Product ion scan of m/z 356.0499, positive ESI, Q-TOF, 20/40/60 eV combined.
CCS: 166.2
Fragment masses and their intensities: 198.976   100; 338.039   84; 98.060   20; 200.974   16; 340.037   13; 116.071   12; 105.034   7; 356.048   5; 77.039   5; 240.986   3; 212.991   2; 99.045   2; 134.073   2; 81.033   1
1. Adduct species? [M+H]+
2. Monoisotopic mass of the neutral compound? 355.0419
3. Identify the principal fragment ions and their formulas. 338.039 C15H17BrNO3+, 240.986 C10H10BrO2+, 198.976 C8H8BrO+, 116.071 C5H10NO2+, 105.034 C7H5O+, 98.060 C5H8NO+, 77.039 C6H5+
4. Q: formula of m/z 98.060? C5H8NO+
5. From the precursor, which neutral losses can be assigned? H2O (water) to 338.039
6. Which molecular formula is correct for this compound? C15H18BrNO4
7. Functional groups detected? carboxylic acid; amide; methoxy; benzene ring; aryl bromide
8. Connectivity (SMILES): COc1ccc(CCC(=O)NCC2(C(=O)O)CC2)cc1Br
9. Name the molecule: 1-{[3-(3-bromo-4-methoxyphenyl)propanamido]methyl}cyclopropane-1-carboxylic acid
